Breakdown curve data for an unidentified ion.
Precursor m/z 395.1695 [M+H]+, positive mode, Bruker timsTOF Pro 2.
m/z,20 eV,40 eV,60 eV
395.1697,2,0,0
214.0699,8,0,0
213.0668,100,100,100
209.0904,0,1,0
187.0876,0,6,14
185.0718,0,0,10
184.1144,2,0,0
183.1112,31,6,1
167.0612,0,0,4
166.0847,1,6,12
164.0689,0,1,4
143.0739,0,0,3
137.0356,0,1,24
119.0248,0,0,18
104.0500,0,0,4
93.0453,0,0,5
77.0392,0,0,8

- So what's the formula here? C19H21F3N4O2
- Suggested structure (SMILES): O=C(NCC1CCN(CC(F)(F)F)C1)Nc1ccnc(Oc2ccccc2)c1
